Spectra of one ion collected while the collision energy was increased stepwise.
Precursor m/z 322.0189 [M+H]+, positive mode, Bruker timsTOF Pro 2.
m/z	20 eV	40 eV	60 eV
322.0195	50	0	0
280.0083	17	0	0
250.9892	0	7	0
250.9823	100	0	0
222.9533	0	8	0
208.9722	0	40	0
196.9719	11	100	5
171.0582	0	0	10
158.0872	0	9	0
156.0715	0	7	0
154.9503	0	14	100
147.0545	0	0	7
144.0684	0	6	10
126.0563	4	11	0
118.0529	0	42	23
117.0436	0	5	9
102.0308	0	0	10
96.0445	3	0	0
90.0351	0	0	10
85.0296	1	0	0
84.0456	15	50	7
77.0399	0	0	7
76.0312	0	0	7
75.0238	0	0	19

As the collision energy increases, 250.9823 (C10H8BrN2O+) gives way to 154.9503 (C6H4Br+) as the dominant ion.
fragments	280.0083 C11H11BrN3O+; 250.9823 C10H8BrN2O+; 208.9722 C8H6BrN2+; 196.9719 C7H6BrN2+; 154.9503 C6H4Br+; 118.0529 C7H6N2+; 84.0456 C4H6NO+; 75.0238 C6H3+
formula	C13H12BrN3O2
smiles	c1(-c2ccccc2Br)noc(C2CN(C(C)=O)C2)n1
